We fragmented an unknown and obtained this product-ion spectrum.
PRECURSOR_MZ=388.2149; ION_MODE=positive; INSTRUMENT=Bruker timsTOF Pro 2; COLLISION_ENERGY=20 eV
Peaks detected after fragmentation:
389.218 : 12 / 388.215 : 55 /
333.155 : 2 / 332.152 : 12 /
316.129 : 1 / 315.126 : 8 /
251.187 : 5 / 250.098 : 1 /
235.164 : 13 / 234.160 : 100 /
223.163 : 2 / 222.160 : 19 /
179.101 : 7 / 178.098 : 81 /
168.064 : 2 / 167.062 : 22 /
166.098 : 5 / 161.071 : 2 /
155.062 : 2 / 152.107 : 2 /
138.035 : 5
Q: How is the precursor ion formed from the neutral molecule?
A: [M+H]+
Q: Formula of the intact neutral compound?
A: C20H26FN5O2
Q: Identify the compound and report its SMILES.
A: Cn1cc(C2C(CNC(=O)Cc3ccc(F)cn3)CC(=O)N2C(C)(C)C)cn1
